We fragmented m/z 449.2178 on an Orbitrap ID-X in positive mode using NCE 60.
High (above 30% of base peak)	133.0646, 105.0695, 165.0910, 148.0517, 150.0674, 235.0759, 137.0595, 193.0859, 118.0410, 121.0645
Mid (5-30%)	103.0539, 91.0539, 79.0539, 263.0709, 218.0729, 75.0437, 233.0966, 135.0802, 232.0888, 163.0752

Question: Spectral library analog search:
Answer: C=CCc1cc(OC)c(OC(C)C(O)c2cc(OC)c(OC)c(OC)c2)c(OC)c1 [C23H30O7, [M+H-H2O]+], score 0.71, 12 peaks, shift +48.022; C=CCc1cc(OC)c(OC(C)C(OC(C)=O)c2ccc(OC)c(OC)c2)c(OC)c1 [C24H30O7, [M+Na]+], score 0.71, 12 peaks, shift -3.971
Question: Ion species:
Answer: [M+H]+
Question: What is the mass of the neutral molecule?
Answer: 448.2097
Question: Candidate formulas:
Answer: C17H29F5N4O4 (-0.8 ppm), C24H32O8 (+1.8 ppm), C18H30F6N4S (+2.2 ppm), C18H34ClN6O3P (-3.0 ppm), C20H31F3N4O2S (-3.3 ppm); 81 CHNOPSFCl formulas within 5 ppm
Question: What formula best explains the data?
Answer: C24H32O8
Question: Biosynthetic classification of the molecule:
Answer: Shikimates and Phenylpropanoids / Lignans
Question: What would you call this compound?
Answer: Isoasatone A
Question: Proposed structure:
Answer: C=CCC12C=C(OC)C(=O)C(OC)(OC)C1C1C(C=CC)=CC2(OC)C(=O)C1(OC)OC
Question: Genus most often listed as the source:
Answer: Asarum
